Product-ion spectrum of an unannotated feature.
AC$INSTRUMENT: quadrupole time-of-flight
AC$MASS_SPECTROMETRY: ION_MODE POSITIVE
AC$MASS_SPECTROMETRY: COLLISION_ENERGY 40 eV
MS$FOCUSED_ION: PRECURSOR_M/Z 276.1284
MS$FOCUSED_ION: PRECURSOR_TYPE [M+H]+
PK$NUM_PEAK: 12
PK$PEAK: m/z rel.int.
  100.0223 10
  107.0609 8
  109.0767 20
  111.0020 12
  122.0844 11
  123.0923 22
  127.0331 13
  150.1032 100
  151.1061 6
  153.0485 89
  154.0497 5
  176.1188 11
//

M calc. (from [M+H]+): 276.1284 - 1.0073 = 275.1211 Da
There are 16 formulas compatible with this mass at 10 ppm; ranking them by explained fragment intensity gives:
C10H18FN5OS -1.8 ppm, 96%
C13H17N5S +2.4 ppm, 96%
C11H19FN3O2P +4.5 ppm, 95%
C12H22ClN3S -4.3 ppm, 93%
C10H21N5S2 -9.9 ppm, 93%
Equal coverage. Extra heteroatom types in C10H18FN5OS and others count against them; C13H17N5S stands (+2.4 ppm, RDBE 8).
Main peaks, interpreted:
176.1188 C10H14N3+, loss of C3H4N2S
153.0485 C7H9N2S+, loss of C6H9N3
150.1032 C8H12N3+, loss of C5H6N2S
127.0331 C5H7N2S+, loss of C8H11N3
111.0020 C4H3N2S+, loss of C9H15N3
109.0767 C6H9N2+, loss of C7H9N3S
107.0609 C6H7N2+, loss of C7H11N3S
Fragment-to-structure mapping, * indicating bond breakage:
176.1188 *CCN(CC*)c1cc(C)nc(C)n1
153.0485 *CCN(CC*)c1nccs1
109.0767 *c1cc(C)nc(C)n1
107.0609 *c1cc(C)nc(C)n1
In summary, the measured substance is Cc1cc(N2CCN(c3nccs3)CC2)nc(C)n1, of composition C13H17N5S.
